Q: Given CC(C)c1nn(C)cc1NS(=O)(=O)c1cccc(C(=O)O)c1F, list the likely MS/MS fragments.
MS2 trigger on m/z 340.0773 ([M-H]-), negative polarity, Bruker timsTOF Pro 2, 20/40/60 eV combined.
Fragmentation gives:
pic 141.0458 intensité 18
pic 205.0078 intensité 100
pic 246.0336 intensité 5
pic 249.0706 intensité 4
pic 261.0568 intensité 7
pic 261.0639 intensité 2
pic 276.0811 intensité 48 "C13H14N3O2S-"
CCS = 172.4
